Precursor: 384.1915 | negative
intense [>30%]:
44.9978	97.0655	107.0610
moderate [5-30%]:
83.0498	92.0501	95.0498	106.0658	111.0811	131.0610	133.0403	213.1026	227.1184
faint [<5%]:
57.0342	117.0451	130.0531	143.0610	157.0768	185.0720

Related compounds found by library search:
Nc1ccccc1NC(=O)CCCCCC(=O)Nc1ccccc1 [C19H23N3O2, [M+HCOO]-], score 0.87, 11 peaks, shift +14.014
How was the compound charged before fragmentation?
[M+HCOO]-
Possible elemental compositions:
C17H29ClF3N (-2.3 ppm), C18H24F3N3 (+3.1 ppm), C20H25N3O2 (-4.1 ppm), C8H22F5N9 (+4.3 ppm), C11H27FN7O2P (-4.4 ppm); 16 CHNOPSFCl formulas within 5 ppm
Chemical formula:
C20H25N3O2
Instrument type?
Orbitrap ID-X
Collision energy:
60% (normalized)
